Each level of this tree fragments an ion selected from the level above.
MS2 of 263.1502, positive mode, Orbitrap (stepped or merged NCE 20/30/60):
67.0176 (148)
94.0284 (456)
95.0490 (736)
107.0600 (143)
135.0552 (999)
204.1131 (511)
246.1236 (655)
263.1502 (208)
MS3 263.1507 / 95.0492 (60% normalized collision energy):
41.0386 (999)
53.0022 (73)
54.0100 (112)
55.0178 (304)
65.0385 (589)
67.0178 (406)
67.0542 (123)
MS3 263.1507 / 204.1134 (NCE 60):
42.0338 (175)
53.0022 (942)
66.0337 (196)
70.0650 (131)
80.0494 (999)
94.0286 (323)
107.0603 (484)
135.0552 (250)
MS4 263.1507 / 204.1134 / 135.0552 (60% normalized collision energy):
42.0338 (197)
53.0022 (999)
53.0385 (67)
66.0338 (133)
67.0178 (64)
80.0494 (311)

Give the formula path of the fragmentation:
C13H19N4O2+, minus C7H12N4O gives C6H7O+
C13H19N4O2+, minus C2H5NO gives C11H14N3O+, minus C4H7N gives C7H7N2O+
What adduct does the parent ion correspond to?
[M+H]+
Based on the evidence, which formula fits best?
C13H18N4O2
Give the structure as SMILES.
Cc1ncc(C(=O)NC2(CC(N)=O)CCC2)c(C)n1
